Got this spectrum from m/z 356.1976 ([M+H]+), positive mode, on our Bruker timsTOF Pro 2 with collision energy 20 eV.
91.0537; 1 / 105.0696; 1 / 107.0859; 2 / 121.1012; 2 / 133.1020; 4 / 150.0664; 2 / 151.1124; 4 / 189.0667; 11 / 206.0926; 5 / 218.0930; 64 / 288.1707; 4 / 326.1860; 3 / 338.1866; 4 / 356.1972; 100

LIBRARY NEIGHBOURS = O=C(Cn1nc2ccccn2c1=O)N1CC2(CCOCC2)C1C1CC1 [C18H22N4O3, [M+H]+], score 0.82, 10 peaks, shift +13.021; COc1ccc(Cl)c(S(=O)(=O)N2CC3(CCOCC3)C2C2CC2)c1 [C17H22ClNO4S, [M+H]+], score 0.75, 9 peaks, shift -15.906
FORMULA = C20H25N3O3
FRAGMENTS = 218.0930 C11H12N3O2+, 206.0926 C10H12N3O2+, 189.0667 C10H9N2O2+
SMILES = O=C(Nc1cc(C(=O)N2CC3(CCOCC3)C2C2CC2)ccn1)C1CC1
